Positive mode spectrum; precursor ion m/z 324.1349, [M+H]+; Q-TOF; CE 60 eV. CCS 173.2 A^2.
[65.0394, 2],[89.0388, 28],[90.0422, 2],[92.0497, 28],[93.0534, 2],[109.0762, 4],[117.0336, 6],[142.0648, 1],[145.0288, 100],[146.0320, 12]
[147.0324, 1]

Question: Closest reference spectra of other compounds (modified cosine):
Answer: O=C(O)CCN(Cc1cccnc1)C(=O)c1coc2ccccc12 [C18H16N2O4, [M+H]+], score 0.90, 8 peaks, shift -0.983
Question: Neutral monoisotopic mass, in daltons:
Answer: 323.1270
Question: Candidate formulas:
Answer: C15H18FN3O4 (-1.6 ppm), C18H17N3O3 (+2.0 ppm), C12H18N7O2P (+5.1 ppm), C13H26ClN3S2 (+6.1 ppm); 42 CHNOPSFCl formulas within 10 ppm
Question: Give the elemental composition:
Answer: C18H17N3O3
Question: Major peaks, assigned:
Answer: 145.0288 C9H5O2+, 117.0336 C8H5O+, 109.0762 C6H9N2+, 92.0497 C6H6N+, 89.0388 C7H5+
Question: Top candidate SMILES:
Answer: O=C(CCNC(=O)c1coc2ccccc12)NCc1ccccn1
